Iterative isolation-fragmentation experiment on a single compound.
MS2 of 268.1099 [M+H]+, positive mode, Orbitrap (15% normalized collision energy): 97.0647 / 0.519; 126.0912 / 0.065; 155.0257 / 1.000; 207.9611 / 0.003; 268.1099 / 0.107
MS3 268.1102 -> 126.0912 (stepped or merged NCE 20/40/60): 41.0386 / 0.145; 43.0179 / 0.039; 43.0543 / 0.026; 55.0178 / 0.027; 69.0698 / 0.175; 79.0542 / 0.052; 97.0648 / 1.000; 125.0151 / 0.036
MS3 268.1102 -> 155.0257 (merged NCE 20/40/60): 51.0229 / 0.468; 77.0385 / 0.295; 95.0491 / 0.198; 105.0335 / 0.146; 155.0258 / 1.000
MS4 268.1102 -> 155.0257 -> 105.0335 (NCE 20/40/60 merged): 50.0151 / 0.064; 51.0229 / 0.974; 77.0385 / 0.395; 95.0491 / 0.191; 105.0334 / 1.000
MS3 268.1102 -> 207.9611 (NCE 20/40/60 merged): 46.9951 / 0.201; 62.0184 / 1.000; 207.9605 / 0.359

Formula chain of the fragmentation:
C14H19ClNO2+ -(C7H7ClO)-> C7H12NO+
C14H19ClNO2+ -(C6H11NO)-> C8H8ClO+ -(CH3Cl)-> C7H5O+
From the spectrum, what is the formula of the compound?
C14H18ClNO2
Inferred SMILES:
c1c(CNC(=O)C2CC2(C)C)ccc(OC)c1Cl
